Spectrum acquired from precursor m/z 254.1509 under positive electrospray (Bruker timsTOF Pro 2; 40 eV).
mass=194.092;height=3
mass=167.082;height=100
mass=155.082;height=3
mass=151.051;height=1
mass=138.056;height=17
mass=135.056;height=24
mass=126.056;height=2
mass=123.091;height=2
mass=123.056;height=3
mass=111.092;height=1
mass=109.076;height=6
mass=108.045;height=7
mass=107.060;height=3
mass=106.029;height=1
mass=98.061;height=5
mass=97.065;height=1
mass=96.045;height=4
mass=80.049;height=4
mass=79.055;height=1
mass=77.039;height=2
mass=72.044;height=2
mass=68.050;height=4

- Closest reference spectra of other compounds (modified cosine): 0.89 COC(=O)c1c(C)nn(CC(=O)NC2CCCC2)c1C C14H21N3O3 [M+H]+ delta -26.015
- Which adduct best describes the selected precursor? [M+H]+
- Top-ranked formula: C12H19N3O3
- Interpreted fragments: 167.082 C8H11N2O2+; 138.056 C7H8NO2+; 135.056 C7H7N2O+; 109.076 C6H9N2+; 108.045 C6H6NO+
- What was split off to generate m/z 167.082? C4H9NO
- Report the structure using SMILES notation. COC(=O)c1c(C)nn(CC(=O)NC(C)C)c1C
- Known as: methyl 3,5-dimethyl-1-{[(propan-2-yl)carbamoyl]methyl}-1H-pyrazole-4-carboxylate
